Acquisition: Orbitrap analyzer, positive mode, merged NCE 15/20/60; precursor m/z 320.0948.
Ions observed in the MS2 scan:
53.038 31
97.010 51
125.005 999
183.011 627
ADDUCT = [M+H]+
NEUTRAL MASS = 319.0878
FORMULA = C16H17NO4S
RDBE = 9
GROUPS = ester; amide; methoxy; benzene ring; thiophene
SMILES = COc1ccc(C)cc1NC(=O)COC(=O)c1sccc1C
